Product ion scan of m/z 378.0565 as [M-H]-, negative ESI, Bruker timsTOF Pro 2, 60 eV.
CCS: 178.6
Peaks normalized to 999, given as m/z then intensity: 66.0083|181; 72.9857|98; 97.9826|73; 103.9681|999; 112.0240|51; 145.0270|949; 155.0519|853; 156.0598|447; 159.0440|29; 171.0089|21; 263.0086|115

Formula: C14H16F3N3O2S2
Groups: aniline nitrogen, sulfonamide, benzene ring, trifluoromethyl
Name: N-(5-tert-butyl-1,3,4-thiadiazol-2-yl)-1-[2-(trifluoromethyl)phenyl]methanesulfonamide
Smiles: CC(C)(C)c1nnc(NS(=O)(=O)Cc2ccccc2C(F)(F)F)s1
